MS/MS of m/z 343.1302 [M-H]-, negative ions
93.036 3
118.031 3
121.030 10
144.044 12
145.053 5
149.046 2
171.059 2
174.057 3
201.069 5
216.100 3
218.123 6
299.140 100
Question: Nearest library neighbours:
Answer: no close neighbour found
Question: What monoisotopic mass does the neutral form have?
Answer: 344.1372
Question: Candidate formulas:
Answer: C9H22F2N8S2 (-0.6 ppm), C18H20N2O5 (+0.7 ppm), C9H25N6O4PS (-6.1 ppm), C13H24Cl2F2N4 (+8.3 ppm); 73 CHNOPSFCl formulas within 10 ppm
Question: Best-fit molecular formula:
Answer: C18H20N2O5
Question: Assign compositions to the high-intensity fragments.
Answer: 299.140 C17H19N2O3-, 218.123 C13H16NO2-, 174.057 C10H8NO2-, 145.053 C9H7NO-, 121.030 C7H5O2-
Question: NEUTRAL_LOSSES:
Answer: CO2 (carbon dioxide) to 299.140
Question: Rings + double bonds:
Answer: 10
Question: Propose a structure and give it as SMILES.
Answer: O=C(O)c1coc(CN(Cc2ccc3c(c2)OCO3)C2CCCC2)n1
Question: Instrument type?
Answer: Bruker timsTOF Pro 2
Question: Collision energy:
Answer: 40 eV
Question: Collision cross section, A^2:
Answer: 191.7
